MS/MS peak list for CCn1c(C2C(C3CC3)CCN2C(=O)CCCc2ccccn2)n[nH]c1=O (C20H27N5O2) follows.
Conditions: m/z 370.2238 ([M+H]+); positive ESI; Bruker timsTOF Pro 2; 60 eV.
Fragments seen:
     mass    I(rel) annotation
=============================
 120.0816      1.00   C8H10N+
  92.0503      0.15    C6H6N+
 148.0765      0.08  C9H10NO+
Collision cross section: 185.1
